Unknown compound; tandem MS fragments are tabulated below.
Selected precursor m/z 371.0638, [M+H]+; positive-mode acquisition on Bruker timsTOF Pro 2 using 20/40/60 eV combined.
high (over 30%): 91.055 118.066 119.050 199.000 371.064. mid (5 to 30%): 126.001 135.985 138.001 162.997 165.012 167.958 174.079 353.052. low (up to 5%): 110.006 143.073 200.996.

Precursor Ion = C17H15N4O2S2+
Neutral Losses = H2O (water) to 353.052
Formula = C17H14N4O2S2
Groups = thioether, benzene ring, thiophene, pyrimidine
Smiles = Cc1cccc(-c2nc(CSc3nc4sccc4c(=O)n3C)no2)c1
